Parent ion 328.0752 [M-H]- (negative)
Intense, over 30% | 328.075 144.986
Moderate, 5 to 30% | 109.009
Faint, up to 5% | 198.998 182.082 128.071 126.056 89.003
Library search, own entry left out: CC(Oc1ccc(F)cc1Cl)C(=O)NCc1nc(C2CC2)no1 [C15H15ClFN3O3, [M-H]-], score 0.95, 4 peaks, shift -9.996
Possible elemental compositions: C12H19F3NO2PS (-0.4 ppm), C15H17ClFNO4 (-1.6 ppm), C10H14F3N3O6 (-3.0 ppm), C10H21FN3O2PS2 (+8.5 ppm), C10H17F2N3O5S (-9.8 ppm); 72 CHNOPSFCl formulas within 10 ppm
Which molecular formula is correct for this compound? C15H17ClFNO4
Give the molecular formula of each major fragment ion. 144.986 C6H3ClFO-; 128.071 C6H10NO2-
Tentative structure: C(=O)(C(C)Oc1ccc(F)cc1Cl)N1CCC(C(=O)O)CC1
Instrument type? Bruker timsTOF Pro 2
Which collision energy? 20/40/60 eV combined
Collision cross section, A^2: 199.9
